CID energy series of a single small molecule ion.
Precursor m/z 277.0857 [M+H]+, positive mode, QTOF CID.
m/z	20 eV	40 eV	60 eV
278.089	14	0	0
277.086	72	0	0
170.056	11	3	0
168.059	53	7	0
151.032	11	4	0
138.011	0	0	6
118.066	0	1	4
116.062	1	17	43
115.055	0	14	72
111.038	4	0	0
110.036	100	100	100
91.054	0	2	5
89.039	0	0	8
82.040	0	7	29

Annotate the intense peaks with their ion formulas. 168.059 C9H11ClN+, 151.032 C9H8Cl+, 116.062 C9H8+, 115.055 C9H7+, 110.036 C4H4N3O+, 82.040 C3H4N3+
Chemical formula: C13H13ClN4O
Structure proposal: O=C(Nc1cn[nH]c1)NC1(c2cccc(Cl)c2)CC1
